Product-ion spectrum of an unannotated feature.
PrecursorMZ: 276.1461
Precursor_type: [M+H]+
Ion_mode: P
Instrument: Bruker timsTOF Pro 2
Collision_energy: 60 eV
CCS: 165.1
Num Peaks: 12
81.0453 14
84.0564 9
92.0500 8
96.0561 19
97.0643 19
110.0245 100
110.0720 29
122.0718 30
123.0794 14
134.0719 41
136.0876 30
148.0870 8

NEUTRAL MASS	275.1382
PRECURSOR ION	C13H18N5O2+
FRAGMENTS	134.0719 C7H8N3+; 122.0718 C6H8N3+; 110.0245 C5H4NO2+
FORMULA	C13H17N5O2
RDBE	8
GROUPS	amide, piperidine
SMILES	Cc1nc(C2CCCCN2C(=O)c2cc(C)on2)n[nH]1
NAME	1-(5-methyl-1,2-oxazole-3-carbonyl)-2-(5-methyl-1H-1,2,4-triazol-3-yl)piperidine
